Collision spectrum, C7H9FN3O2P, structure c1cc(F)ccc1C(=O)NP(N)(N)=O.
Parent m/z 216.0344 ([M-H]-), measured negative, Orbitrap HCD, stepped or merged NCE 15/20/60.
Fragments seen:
peak_mz,intensity,ion
41.998,2,CNO-
62.964,2,
76.991,24,H2N2OP-
77.975,100,
199.007,7,C7H5FN2O2P-
216.034,25,C7H8FN3O2P-
